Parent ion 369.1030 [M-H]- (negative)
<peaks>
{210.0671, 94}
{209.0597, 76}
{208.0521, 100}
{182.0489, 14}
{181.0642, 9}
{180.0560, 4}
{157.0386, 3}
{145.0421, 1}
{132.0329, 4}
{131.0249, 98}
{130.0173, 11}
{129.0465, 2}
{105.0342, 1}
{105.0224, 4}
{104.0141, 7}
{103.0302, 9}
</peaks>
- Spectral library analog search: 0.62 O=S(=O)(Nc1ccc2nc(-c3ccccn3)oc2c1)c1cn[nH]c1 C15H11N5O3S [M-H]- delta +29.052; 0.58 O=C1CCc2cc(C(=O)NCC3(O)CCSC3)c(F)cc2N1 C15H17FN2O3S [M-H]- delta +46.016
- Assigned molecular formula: C18H18N4O3S
- Identify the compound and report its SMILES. CC(C)(C#N)CCS(=O)(=O)Nc1ccc2nc(-c3ccccn3)oc2c1
- Identity: 3-cyano-3,3-dimethyl-N-[2-(pyridin-2-yl)-1,3-benzoxazol-6-yl]propane-1-sulfonamide
- Instrument: Bruker timsTOF Pro 2
- Energy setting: 60 eV
- Collision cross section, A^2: 194.7
